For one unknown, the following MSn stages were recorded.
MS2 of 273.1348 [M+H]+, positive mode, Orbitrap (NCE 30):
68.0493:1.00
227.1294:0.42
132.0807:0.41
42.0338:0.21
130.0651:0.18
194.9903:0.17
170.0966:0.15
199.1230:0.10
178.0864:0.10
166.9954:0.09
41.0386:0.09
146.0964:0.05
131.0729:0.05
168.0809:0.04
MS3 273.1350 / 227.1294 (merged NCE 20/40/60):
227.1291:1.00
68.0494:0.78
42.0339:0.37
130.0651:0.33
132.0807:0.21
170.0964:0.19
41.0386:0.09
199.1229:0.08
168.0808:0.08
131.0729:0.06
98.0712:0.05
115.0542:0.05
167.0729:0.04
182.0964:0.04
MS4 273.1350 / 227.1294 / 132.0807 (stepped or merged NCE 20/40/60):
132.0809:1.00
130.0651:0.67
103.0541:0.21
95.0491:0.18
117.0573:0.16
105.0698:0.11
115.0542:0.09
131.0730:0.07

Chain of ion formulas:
C14H17N4O2+, minus CH2O2 gives C13H15N4+, minus C4H5N3 gives C9H10N+
Q: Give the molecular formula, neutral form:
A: C14H16N4O2
Q: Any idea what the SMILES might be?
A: Cn1cc(CN2Cc3ccccc3CC2C(=O)O)nn1
Q: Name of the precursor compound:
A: 2-[(1-methyl-1H-1,2,3-triazol-4-yl)methyl]-1,2,3,4-tetrahydroisoquinoline-3-carboxylic acid
